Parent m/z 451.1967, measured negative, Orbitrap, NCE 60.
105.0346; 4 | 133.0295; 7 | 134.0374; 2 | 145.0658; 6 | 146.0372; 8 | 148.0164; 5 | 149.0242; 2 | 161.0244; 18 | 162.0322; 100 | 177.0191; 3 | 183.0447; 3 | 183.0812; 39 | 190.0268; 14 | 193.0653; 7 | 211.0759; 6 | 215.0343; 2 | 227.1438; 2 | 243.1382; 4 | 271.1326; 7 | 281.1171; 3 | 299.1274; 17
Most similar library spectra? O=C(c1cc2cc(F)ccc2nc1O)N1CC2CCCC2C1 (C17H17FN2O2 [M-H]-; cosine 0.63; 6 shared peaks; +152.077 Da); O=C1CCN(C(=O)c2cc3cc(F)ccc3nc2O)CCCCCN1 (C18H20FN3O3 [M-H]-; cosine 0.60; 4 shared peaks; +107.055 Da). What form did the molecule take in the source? [M-H]-. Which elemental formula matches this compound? C23H32O9. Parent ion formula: C23H31O9-. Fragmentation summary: 299.1274 C18H19O4-, 162.0322 C9H6O3-, 161.0244 C9H5O3-. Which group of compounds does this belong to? Carbohydrates and carbohydrate conjugates. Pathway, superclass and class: Polyketides / Aromatic polyketides / Depsides. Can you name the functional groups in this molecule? ester, phenol, alcohol, methoxy, benzene ring. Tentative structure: CCCC=CC=CCCc1cc(O)c(C2OC(CO)C(O)C(O)C2O)c(O)c1C(=O)OC. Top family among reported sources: Trichocomaceae.
